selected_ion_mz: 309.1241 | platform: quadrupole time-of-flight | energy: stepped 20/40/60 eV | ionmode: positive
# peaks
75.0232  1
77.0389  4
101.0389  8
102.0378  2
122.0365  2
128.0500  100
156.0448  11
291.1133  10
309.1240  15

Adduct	[M+H]+
Formula	C18H16N2O3
Fragments	291.1133 C18H15N2O2+; 156.0448 C10H6NO+; 128.0500 C9H6N+
Neutral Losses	H2O (water) to 291.1133
Smiles	COc1cc(NC(=O)c2nccc3ccccc23)cc(OC)c1
